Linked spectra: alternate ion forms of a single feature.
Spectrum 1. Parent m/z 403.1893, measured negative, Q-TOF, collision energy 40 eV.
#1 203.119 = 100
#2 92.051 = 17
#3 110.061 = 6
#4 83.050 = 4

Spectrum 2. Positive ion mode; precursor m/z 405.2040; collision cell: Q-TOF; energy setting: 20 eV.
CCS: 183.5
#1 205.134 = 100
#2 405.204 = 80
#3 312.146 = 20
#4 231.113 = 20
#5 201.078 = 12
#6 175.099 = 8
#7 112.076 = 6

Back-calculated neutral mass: 404.1966 from 403.1893 as [M-H]-, 404.1967 from 405.2040 as [M+H]+.
formula: C22H24N6O2
fragments: from the [M-H]- precursor, 203.119 C12H15N2O-, 110.061 C6H8NO-, 92.051 C6H6N-, 83.050 C5H7O-
smiles: O=C(Nc1ccccc1)C1CCCN(C(=O)NCc2ccnc(-n3cccn3)c2)C1
